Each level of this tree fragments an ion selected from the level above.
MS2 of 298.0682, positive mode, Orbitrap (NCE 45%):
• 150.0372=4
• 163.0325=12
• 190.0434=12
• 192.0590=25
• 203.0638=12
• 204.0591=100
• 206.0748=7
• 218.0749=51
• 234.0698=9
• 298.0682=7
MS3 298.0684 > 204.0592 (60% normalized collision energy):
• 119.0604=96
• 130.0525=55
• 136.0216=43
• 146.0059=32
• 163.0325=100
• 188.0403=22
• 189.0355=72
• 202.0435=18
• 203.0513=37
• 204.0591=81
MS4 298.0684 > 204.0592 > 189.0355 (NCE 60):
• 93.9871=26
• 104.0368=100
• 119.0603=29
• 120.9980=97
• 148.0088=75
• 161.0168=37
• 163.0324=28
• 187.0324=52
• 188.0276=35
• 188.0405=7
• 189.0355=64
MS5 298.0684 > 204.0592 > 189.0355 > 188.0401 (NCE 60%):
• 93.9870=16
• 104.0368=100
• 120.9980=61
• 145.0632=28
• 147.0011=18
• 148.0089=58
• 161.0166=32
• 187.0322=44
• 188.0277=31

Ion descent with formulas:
C12H16N3O2S2+ -(C2H6O2S)-> C10H10N3S+ -(CH3)-> C9H7N3S+
Name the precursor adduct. [M+H]+. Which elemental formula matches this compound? C12H15N3O2S2. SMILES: Cc1nc(N2CC(S(C)(=O)=O)C2)c2c(C)csc2n1.
